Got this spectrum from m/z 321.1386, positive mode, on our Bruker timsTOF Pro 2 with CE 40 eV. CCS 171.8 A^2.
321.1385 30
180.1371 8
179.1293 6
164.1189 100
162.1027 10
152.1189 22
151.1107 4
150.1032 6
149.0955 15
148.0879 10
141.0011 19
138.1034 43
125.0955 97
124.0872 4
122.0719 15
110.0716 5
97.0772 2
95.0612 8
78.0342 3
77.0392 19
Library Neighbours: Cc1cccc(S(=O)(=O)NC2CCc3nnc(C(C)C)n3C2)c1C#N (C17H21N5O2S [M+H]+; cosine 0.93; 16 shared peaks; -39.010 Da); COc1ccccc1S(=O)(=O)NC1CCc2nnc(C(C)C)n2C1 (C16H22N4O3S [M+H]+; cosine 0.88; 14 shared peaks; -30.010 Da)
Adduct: [M+H]+
Candidate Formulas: C15H20N4O2S (+2.0 ppm), C13H22FN2O4P (+3.8 ppm), C8H23ClFN6O2P (+6.4 ppm), C7H19ClF2N8O2 (+8.0 ppm); 47 CHNOPSFCl formulas within 10 ppm
Formula: C15H20N4O2S
Smiles: CC(C)c1nnc2n1CC(NS(=O)(=O)c1ccccc1)CC2
